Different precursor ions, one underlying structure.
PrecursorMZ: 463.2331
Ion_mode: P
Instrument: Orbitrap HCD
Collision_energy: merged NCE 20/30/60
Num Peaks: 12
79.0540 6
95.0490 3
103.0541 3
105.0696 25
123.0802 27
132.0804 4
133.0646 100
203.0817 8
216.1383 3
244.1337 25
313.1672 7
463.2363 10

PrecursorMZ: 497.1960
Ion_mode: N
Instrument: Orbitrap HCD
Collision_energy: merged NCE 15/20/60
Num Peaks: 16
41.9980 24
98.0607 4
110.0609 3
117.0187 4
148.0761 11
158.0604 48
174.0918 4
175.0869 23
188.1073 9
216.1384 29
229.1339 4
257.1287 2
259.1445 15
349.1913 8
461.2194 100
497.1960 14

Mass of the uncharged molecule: 462.2258 from 463.2331 as [M+H]+, 462.2266 from 497.1960 as [M+Cl]-.
FORMULA: C26H30N4O4
FRAGMENTS: from the [M+H]+ precursor, 244.1337 C15H18NO2+; 203.0817 C11H11N2O2+; 133.0646 C9H9O+; 105.0696 C8H9+; 79.0540 C6H7+
SMILES: Cc1cc(C)cc(C(=O)N2CCCC(C(=O)NCc3cccc(C4(C)NC(=O)NC4=O)c3)C2)c1
